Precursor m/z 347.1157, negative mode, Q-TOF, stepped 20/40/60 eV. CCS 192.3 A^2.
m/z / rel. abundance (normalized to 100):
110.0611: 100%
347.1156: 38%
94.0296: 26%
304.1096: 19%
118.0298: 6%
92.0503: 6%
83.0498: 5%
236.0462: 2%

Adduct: [M-H]-
Neutral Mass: 348.1222
Precursor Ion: C19H15N4O3-
Fragments: 304.1096 C18H14N3O2-, 118.0298 C7H4NO-, 110.0611 C6H8NO-, 94.0296 C5H4NO-, 92.0503 C6H6N-, 83.0498 C5H7O-
Neutral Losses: CHNO (isocyanic acid) to 304.1096
Formula: C19H16N4O3
Rdbe: 14
Groups: nitrile, urea, benzene ring, pyridine, furan
Smiles: CN(Cc1ccco1)C(=O)Nc1ccc(Oc2cccc(C#N)c2)nc1
